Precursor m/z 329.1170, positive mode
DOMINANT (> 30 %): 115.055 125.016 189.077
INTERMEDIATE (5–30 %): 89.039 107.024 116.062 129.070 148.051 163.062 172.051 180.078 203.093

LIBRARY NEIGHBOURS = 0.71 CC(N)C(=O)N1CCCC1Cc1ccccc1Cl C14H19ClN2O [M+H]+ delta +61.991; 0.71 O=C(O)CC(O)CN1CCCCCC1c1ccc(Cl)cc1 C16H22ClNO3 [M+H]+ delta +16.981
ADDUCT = [M+H]+
FORMULA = C17H17ClN4O
GROUPS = benzene ring, pyrrolidine, pyrimidine, aryl chloride
SMILES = Cc1noc2ncnc(N3CCCC3Cc3ccccc3Cl)c12
INSTRUMENT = Bruker timsTOF Pro 2
COLLISION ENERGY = 60 eV
CCS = 168.9
